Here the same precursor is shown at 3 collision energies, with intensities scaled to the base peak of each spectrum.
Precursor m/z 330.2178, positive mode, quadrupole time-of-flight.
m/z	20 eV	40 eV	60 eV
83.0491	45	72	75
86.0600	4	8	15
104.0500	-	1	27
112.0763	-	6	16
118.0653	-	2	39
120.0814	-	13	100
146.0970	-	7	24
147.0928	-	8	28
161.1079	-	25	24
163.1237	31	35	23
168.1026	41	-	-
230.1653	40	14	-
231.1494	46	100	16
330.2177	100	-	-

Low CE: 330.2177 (C19H28N3O2+) most intense. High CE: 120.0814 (C8H10N+) most intense.
{"adduct": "[M+H]+", "fragments": "231.1494 C14H19N2O+, 230.1653 C14H20N3+, 168.1026 C9H14NO2+, 163.1237 C10H15N2+, 161.1079 C10H13N2+, 147.0928 C9H11N2+, 146.0970 C10H12N+, 120.0814 C8H10N+", "formula": "C19H27N3O2", "smiles": "CC1CC1C(=O)NCCCC(=O)N1CCN(c2ccccc2)CC1", "name": "2-methyl-N-[4-oxo-4-(4-phenylpiperazin-1-yl)butyl]cyclopropane-1-carboxamide"}
